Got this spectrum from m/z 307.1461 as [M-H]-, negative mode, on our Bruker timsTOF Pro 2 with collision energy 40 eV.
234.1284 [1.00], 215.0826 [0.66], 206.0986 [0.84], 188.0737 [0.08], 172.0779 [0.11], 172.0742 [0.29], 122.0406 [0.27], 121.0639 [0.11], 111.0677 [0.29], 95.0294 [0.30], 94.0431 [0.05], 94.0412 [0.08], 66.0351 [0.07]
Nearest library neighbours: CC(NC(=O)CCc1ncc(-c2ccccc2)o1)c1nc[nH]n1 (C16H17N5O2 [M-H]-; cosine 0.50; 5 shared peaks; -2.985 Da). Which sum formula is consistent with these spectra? C16H21FN2O3. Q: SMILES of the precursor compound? CCC1CC(C(=O)NC(C(N)=O)c2ccc(F)cc2)CCO1.
